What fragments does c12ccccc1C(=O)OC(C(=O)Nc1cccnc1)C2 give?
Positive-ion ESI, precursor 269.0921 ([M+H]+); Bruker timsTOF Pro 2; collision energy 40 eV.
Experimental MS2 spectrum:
121.0398[100%]
223.0870[44%]
131.0495[44%]
119.0494[29%]
95.0603[27%]
91.0541[19%]
103.0540[16%]
78.0336[14%]
195.0920[13%]
128.0493[12%]
133.0285[10%]
196.0758[5%]
